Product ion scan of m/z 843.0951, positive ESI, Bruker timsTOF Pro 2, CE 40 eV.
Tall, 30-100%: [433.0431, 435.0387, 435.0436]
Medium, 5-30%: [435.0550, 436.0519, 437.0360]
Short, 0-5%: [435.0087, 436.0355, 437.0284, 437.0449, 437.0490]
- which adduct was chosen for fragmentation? [2M+Na]+
- What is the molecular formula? C17H16Cl2N4O4
